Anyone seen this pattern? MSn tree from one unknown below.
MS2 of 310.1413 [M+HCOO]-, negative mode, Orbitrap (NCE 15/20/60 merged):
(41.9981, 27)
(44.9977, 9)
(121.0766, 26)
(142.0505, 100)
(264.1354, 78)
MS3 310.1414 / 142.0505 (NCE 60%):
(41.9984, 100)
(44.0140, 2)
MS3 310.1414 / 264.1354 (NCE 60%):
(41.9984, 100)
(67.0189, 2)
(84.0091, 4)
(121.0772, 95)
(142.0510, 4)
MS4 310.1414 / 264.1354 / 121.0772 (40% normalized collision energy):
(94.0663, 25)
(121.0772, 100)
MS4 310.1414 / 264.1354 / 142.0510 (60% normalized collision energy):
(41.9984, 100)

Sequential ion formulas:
C14H20N3O5-, minus C8H12N2O2 gives C6H8NO3-
C14H20N3O5-, minus CH2O2 gives C13H18N3O3-, minus C6H9NO3 gives C7H9N2-
C14H20N3O5-, minus CH2O2 gives C13H18N3O3-, minus C7H10N2 gives C6H8NO3-
{"formula": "C13H19N3O3", "smiles": "Cc1ccc(NC(=O)NC2(CO)CCOC2)c(C)n1"}
